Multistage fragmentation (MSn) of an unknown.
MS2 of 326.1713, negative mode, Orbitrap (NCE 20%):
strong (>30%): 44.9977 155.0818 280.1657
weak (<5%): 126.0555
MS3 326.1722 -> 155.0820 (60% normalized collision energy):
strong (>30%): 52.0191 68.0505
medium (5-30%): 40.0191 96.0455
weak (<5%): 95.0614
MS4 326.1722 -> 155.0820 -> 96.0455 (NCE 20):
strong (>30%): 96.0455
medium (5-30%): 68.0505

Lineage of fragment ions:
C15H24N3O5- -(C8H13NO3)-> C7H11N2O2- -(C2H5NO)-> C5H6NO-
- By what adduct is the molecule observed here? [M+HCOO]-
- Write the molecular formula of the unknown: C14H23N3O3
- What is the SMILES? O=C1COC2(CCN(C(=O)NC3CCCCC3)CC2)N1
- Compound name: N-cyclohexyl-3-oxo-1-oxa-4,8-diazaspiro[4.5]decane-8-carboxamide
